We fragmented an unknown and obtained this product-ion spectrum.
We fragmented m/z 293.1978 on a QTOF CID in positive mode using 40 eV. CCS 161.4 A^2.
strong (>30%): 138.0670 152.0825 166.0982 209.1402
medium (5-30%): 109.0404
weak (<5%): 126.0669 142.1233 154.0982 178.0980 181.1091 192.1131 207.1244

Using [M+H]+, the arithmetic 293.1978 - 1.0073 gives 292.1905 Da for M.
Accurate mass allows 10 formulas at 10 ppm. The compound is C15H24N4O2 (+2.0 ppm, 6 rings plus double bonds).
Main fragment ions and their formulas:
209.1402 C10H17N4O+, loss of C5H8O
178.0980 C9H12N3O+, loss of C6H13NO
166.0982 C8H12N3O+, loss of C7H13NO
154.0982 C7H12N3O+, loss of C8H13NO
152.0825 C7H10N3O+, loss of C8H15NO
138.0670 C6H8N3O+, loss of C9H17NO
109.0404 C5H5N2O+, loss of C10H20N2O
Annotation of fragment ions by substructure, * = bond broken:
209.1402 *N1CCCN(c2nccc(OC)n2)CC1
109.0404 *c1nccc(OC)n1
Note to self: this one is CCC(C)C(=O)N1CCCN(c2nccc(OC)n2)CC1, C15H24N4O2.
